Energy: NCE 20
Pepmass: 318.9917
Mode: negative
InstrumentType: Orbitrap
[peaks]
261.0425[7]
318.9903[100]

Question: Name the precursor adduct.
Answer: [M-H]-
Question: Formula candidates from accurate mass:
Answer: C14H8O7S (-0.3 ppm), C15H7ClF2N2S (+1.0 ppm), C13H9ClF3O2P (+2.8 ppm); 49 CHNOPSFCl formulas within 5 ppm
Question: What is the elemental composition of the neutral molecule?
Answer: C14H8O7S
Question: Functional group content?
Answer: ketone, phenol, sulfonic acid, benzene ring
Question: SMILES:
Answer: O=C1c2ccccc2C(=O)c2c1cc(S(=O)(=O)O)c(O)c2O
Question: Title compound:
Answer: 3-Alizarinsulfonic acid
